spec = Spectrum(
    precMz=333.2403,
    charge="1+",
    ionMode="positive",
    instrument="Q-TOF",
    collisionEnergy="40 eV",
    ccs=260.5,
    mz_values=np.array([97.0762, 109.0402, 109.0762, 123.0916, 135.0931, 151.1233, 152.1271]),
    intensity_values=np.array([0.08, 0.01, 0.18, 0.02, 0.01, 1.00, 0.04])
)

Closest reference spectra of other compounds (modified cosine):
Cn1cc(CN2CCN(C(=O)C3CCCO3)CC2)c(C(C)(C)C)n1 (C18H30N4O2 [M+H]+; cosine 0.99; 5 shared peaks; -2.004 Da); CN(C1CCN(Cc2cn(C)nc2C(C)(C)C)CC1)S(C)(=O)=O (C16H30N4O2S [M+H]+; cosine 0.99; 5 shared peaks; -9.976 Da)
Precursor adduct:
[M+H]+
Which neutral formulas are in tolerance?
C17H28N6O (+1.7 ppm), C12H28F4N6 (+5.6 ppm), C19H34F2S (-5.7 ppm), C19H37ClS (+7.7 ppm); 15 CHNOPSFCl formulas within 10 ppm
Which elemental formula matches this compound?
C17H28N6O
Which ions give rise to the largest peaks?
151.1233 C9H15N2+, 97.0762 C5H9N2+
Structure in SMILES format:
COC1CC(c2nncn2C)N(Cc2cn(C)nc2C(C)(C)C)C1
